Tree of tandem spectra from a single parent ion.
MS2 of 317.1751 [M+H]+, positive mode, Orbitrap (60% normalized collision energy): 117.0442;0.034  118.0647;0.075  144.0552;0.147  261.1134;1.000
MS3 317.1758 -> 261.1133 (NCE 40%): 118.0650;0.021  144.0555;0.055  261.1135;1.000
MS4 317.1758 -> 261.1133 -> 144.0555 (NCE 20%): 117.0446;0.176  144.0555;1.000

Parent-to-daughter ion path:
C20H21N4+ -(C4H8)-> C16H13N4+
1. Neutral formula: C20H20N4
2. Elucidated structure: CCC(C)n1c(-c2ccc(C)cc2)nc2nc3ccccc3nc21
